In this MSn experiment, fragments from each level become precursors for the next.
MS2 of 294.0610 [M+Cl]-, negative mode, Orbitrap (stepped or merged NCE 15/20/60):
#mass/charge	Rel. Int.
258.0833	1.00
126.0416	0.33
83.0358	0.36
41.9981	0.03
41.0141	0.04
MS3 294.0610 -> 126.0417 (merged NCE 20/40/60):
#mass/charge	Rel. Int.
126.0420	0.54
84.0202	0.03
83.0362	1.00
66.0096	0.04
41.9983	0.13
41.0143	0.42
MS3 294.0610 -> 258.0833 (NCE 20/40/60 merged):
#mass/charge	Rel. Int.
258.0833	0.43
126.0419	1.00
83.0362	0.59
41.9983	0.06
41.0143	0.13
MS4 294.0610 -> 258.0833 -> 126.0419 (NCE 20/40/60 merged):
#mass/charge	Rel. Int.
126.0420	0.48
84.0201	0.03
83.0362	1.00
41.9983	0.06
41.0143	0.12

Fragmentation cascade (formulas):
C8H13ClN5O5- -(C5H9ClO4)-> C3H4N5O-
C8H13ClN5O5- -(ClH)-> C8H12N5O5- -(C5H8O4)-> C3H4N5O-
{"formula": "C8H13N5O5", "smiles": "Nc1nc(N)n(C2OC(CO)C(O)C2O)c(=O)n1", "name": "6-Amino-5-azacytidine"}
